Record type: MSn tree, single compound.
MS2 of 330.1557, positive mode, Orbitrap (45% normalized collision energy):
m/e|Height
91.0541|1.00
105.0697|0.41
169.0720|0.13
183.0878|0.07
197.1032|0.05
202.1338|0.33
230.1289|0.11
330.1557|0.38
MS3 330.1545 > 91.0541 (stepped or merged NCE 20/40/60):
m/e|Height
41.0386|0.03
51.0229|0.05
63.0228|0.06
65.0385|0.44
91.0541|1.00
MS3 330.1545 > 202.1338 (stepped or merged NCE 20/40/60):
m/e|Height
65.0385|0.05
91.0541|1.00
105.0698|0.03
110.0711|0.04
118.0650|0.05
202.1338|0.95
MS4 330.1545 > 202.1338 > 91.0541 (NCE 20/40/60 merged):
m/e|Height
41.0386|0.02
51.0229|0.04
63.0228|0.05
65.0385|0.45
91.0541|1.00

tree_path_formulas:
C16H20N5O3+ -(C9H13N5O3)-> C7H7+
What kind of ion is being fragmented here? [M+H]+
Formula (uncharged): C16H19N5O3
Compound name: 1-benzyl-4-(4,6-dimethoxy-1,3,5-triazin-2-yl)piperazin-2-one
Report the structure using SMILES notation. COc1nc(OC)nc(N2CCN(Cc3ccccc3)C(=O)C2)n1
